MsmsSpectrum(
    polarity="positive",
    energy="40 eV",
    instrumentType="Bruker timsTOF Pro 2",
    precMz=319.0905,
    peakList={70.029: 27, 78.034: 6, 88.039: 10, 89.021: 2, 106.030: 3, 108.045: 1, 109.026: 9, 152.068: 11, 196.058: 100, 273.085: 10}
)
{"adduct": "[M+H]+", "neutral_mass": "318.0827", "formula": "C13H13F3N2O4", "fragments": "196.058 C7H9F3NO2+, 152.068 C6H9F3N+, 70.029 C3H4NO+", "rdbe": "7", "smiles": "CC1C(C(F)(F)F)OCCN1C(=O)c1ccc(C(=O)O)nc1"}
